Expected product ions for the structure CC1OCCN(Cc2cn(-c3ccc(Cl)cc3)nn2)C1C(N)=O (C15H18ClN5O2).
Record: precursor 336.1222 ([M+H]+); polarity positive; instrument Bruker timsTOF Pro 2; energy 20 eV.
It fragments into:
strong (>30%): 164.0270 291.1017
medium (5-30%): 100.0763 145.0977 263.0956 308.1171 336.1231
weak (<5%): 99.0682 137.0718 182.0381 290.1069
Collision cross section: 180.1
